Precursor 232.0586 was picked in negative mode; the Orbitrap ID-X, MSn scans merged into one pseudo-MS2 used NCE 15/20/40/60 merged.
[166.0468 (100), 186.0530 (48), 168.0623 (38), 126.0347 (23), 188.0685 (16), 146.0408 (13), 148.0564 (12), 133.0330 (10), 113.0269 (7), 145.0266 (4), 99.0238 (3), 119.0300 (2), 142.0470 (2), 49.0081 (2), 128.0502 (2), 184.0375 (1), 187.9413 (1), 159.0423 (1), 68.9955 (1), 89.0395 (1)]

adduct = [M-H]-
neutral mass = 233.0664
candidate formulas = C8H15N3OS2 (+1.0 ppm), C8H7N7O2 (-1.1 ppm), C10H10F3NO2 (-2.1 ppm), C13H9F2NO (+2.8 ppm), C7H11N3O6 (+4.7 ppm); 6 CHNOPSFCl formulas within 5 ppm
formula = C10H10F3NO2
fragments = 186.0530 C9H7F3N-, 168.0623 C9H8F2N-, 166.0468 C9H6F2N-
neutral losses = CH2O2 (formic acid (or H2O + CO)) to 186.0530
smiles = CNC(C(=O)O)c1ccc(C(F)(F)F)cc1
